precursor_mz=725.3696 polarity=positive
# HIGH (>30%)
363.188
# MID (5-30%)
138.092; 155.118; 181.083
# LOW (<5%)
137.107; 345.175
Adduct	[2M+H]+
Formula	C20H24F2N2O2
Smiles	C1CCCC1(C(=O)NC1CCC(=O)NC12CCC2)c1cc(F)cc(F)c1
Instrument	Bruker timsTOF Pro 2
Collision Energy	40 eV
Ccs	264.6
